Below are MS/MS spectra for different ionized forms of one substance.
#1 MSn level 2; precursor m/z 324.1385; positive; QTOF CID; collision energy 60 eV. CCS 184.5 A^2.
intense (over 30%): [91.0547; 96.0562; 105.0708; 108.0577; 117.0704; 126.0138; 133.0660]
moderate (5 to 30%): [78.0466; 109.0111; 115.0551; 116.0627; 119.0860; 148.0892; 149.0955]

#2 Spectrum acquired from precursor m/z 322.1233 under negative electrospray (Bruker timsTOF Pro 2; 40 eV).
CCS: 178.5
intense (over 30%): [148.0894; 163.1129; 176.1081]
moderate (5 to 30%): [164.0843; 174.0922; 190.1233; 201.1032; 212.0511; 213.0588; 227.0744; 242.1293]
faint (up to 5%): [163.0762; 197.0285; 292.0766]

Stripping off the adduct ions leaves 323.1312 from 324.1385 as [M+H]+, 323.1306 from 322.1233 as [M-H]-.
Question: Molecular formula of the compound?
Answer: C15H21N3O3S
Question: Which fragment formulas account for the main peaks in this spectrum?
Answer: from the [M+H]+ precursor, 119.0860 C9H11+, 117.0704 C9H9+, 105.0708 C8H9+, 96.0562 C4H6N3+, 91.0547 C7H7+
Question: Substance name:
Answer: 4-methoxy-2-methyl-N-(3-methyl-1H-pyrazol-4-yl)-5-(propan-2-yl)benzene-1-sulfonamide
Question: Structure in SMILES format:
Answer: COc1cc(C)c(S(=O)(=O)Nc2c[nH]nc2C)cc1C(C)C
